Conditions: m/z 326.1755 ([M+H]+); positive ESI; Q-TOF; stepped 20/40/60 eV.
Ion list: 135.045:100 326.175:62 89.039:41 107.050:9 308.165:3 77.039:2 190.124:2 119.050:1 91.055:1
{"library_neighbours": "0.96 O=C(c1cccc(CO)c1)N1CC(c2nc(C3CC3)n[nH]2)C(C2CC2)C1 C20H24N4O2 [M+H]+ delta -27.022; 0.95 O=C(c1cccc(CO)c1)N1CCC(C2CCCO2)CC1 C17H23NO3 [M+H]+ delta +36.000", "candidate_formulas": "C20H23NO3 (+1.3 ppm), C15H32ClNS2 (+5.4 ppm), C14H25F2NO5 (-5.7 ppm); 30 CHNOPSFCl formulas within 10 ppm", "formula": "C20H23NO3", "diagnostic_ions": "107.050 = hydroxybenzyl, 77.039 = phenyl", "smiles": "C1C(C)c2cc(OC)ccc2CCN1C(=O)c1cccc(CO)c1"}
